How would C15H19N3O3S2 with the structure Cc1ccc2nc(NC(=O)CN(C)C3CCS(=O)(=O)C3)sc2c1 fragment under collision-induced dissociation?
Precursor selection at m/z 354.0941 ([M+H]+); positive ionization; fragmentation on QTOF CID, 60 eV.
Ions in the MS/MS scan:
mz	Relative	ion
70.066	2	C4H8N+
96.081	4	C6H10N+
119.016	2	C4H7O2S+
150.039	7	C8H8NS+
162.059	100	C6H12NO2S+
165.049	5	C8H9N2S+
177.049	7	C9H9N2S+
CCS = 180.0
